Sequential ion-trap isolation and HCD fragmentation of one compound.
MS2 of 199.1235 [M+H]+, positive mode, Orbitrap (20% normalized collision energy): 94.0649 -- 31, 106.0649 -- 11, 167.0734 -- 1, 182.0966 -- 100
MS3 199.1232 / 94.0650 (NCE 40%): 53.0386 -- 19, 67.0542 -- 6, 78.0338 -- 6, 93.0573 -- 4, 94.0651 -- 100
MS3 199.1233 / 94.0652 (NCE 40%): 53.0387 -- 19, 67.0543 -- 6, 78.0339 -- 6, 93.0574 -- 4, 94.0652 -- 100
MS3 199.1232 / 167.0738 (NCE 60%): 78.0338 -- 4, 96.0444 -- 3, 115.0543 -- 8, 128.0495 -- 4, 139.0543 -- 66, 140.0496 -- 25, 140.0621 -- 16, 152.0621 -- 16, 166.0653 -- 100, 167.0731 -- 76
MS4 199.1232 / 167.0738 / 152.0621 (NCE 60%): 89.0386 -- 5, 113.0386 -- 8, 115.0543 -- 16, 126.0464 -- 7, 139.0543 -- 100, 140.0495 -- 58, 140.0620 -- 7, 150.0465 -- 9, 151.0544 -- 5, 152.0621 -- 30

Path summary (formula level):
C13H15N2+, minus C7H7N gives C6H8N+
C13H15N2+, minus C7H7N gives C6H8N+
C13H15N2+, minus CH6N gives C12H9N+, minus HN gives C12H8+
{"formula": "C13H14N2", "class": "Organonitrogen compounds / Amines", "smiles": "NC(Cc1ccccn1)c1ccccc1", "name": "Lanicemine"}
